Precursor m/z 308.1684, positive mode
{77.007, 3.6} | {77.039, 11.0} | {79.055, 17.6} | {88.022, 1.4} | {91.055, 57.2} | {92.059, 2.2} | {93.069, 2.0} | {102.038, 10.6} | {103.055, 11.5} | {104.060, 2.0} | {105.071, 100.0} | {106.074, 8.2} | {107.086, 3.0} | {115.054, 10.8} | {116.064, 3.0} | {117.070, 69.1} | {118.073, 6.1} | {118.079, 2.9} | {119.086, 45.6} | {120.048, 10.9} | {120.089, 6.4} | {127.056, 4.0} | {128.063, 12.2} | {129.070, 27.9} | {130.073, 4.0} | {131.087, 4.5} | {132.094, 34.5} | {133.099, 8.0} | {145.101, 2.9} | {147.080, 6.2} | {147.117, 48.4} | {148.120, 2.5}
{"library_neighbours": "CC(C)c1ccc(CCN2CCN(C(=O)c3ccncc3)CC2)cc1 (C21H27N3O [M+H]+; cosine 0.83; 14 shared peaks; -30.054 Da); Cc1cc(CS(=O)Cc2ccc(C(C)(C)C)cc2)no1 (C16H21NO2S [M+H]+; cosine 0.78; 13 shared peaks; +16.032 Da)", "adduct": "[M+H]+", "candidate_formulas": "C17H25NO2S (+1.7 ppm), C9H21F4N5O2 (-6.6 ppm), C9H22ClN9O (-8.0 ppm), C14H27Cl2N3 (+9.5 ppm), C15H24F3NS (+9.7 ppm); 17 CHNOPSFCl formulas within 10 ppm", "formula": "C17H25NO2S", "fragments": "117.070 C9H9+; 105.071 C8H9+; 91.055 C7H7+", "diagnostic_ions": "91.055 = benzyl/tropylium, 77.039 = phenyl", "groups": "amide, benzene ring", "smiles": "CC(C)c1ccc(C(C)CC(=O)N2CCS(=O)CC2)cc1", "instrument": "Bruker timsTOF Pro 2", "collision_energy": "60 eV", "ccs": "178.4"}
